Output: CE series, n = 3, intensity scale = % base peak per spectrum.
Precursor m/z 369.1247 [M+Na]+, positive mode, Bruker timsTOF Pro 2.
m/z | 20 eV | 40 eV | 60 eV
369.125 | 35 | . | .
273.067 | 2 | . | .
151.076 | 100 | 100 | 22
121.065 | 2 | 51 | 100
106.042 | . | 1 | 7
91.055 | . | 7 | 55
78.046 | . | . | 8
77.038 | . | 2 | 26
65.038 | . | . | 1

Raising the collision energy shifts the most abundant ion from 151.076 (C9H11O2+) to 121.065 (C8H9O+).
{"fragments": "151.076 C9H11O2+, 121.065 C8H9O+, 91.055 C7H7+, 77.038 C6H5+", "formula": "C18H22N2O3S", "smiles": "COc1ccc(CN(C(=O)CC2CCC2)c2nccs2)c(OC)c1"}
